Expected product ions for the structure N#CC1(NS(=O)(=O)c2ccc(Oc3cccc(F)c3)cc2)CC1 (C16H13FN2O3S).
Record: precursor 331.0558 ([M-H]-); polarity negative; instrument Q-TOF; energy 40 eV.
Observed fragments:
5-30%: m/z 251.0196 [C12H8FO3S-]
above 30% of base peak: m/z 111.0259 [C6H4FO-] 187.0569 [C12H8FO-]
CCS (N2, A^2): 174.8
